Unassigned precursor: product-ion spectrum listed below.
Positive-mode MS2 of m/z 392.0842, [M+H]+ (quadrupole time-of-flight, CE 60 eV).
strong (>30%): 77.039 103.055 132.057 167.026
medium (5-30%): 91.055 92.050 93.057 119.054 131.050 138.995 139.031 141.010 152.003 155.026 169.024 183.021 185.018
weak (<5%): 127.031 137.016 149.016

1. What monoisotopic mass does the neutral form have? 391.0757
2. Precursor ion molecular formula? C18H19ClN3O3S+
3. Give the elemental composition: C18H18ClN3O3S
4. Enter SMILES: CC1Cc2cc(S(=O)(=O)N(CCC#N)Cc3ccccn3)cc(Cl)c2O1
5. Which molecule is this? 7-chloro-N-(2-cyanoethyl)-2-methyl-N-[(pyridin-2-yl)methyl]-2,3-dihydro-1-benzofuran-5-sulfonamide
